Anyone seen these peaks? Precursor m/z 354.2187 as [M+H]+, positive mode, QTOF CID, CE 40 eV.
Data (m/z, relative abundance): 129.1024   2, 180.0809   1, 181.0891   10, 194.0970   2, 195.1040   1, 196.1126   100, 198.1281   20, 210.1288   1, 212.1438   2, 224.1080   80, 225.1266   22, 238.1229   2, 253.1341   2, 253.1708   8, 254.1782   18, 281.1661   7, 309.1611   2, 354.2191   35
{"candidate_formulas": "C21H27N3O2 (+3.1 ppm), C11H25F2N9O2 (+4.2 ppm), C10H27N9O5 (-5.9 ppm), C11H31N9S2 (-8.4 ppm); 30 CHNOPSFCl formulas within 10 ppm", "formula": "C21H27N3O2", "precursor_ion": "C21H28N3O2+", "smiles": "C1CCc2c(nc3ccc(C)cc3c2C(=O)N(CC)CC(=O)N(C)C)C1"}
